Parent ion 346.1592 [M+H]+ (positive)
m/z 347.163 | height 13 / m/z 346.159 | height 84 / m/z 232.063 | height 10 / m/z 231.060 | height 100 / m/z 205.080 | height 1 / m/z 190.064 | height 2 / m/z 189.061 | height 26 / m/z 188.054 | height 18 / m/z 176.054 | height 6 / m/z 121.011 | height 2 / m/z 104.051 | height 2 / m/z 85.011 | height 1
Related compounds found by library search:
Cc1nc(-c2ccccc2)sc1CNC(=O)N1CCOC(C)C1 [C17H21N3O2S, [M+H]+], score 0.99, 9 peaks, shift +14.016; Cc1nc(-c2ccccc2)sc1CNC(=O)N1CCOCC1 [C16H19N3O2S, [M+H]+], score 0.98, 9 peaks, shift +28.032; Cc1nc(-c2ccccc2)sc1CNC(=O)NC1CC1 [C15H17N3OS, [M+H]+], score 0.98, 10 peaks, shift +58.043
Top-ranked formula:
C18H23N3O2S
Fragment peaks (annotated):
231.060 C12H11N2OS+; 189.061 C11H11NS+; 188.054 C11H10NS+
Which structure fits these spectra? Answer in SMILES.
Cc1nc(-c2ccccc2)sc1CNC(=O)NC1CCC(O)CC1
Identified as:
1-(4-hydroxycyclohexyl)-3-[(4-methyl-2-phenyl-1,3-thiazol-5-yl)methyl]urea
Instrument:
Bruker timsTOF Pro 2
Energy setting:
20/40/60 eV combined
CCS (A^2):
192.8
